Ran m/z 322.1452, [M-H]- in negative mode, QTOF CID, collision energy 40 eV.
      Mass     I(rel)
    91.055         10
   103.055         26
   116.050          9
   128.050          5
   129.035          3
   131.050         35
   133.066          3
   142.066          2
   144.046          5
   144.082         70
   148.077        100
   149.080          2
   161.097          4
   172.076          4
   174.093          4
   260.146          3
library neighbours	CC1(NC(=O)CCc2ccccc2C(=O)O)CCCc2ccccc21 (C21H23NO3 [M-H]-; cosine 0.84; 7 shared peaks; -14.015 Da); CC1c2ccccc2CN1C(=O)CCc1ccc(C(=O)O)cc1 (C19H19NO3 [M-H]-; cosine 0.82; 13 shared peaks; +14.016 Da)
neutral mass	323.1521
formula	C20H21NO3
fragments	148.077 C9H10NO-; 144.082 C10H10N-; 131.050 C9H7O-
smiles	CCC1c2ccccc2CN1C(=O)CCc1ccccc1C(=O)O
